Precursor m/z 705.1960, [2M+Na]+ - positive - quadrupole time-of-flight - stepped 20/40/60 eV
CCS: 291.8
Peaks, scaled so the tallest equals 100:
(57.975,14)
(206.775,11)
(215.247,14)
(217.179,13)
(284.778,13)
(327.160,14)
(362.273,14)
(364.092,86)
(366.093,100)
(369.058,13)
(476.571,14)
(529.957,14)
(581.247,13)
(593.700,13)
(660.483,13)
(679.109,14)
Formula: C16H20ClNO5
Precursor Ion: C32H40Cl2N2NaO10+
Fragments: 364.092 C16H20ClNNaO5+
Name: 1-[2-(2-chloro-6-methoxyphenyl)acetyl]-2-(methoxymethyl)pyrrolidine-2-carboxylic acid
Smiles: COCC1(C(=O)O)CCCN1C(=O)Cc1c(Cl)cccc1OC
